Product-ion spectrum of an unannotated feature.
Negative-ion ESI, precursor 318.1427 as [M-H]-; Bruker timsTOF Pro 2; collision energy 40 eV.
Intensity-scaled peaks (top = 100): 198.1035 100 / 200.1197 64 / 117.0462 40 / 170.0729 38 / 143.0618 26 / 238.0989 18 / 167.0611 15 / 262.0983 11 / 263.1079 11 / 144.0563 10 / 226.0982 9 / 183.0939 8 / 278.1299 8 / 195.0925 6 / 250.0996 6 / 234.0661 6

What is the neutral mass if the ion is [M-H]-? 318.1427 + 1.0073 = 319.1500 Da.
Candidate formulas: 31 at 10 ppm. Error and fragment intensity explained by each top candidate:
C17H19F2N3O +1.1 ppm, 89%
C12H17N9O2 -1.7 ppm, 80%
C20H18FN3 +4.7 ppm, 79%
C9H18FN9O3 -5.3 ppm, 79%
C17H22FN3S -5.9 ppm, 79%
Looks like C17H19F2N3O is the answer: fragments fit, +1.1 ppm, RDBE 9.
Taking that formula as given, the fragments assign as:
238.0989 C14H12N3O-, loss of C3H6F2
200.1197 C12H14N3-, loss of C5H4F2O
198.1035 C12H12N3-, loss of C5H6F2O
170.0729 C10H8N3-, loss of C7H10F2O
167.0611 C11H7N2-, loss of C6H11F2NO
143.0618 C9H7N2-, loss of C8H11F2NO
117.0462 C7H5N2-, loss of C10H13F2NO
Cleaved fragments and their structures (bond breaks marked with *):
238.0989 *C(*)C(=O)N1CCCCC1c1nc2ccccc2[nH]1
200.1197 *N1CCCCC1c1nc2ccccc2[nH]1
198.1035 *N1CCCCC1c1nc2ccccc2[nH]1
143.0618 *CC(*)c1nc2ccccc2[nH]1
Verdict: CC1C(C(=O)N2CCCCC2c2nc3ccccc3[nH]2)C1(F)F (formula C17H19F2N3O).
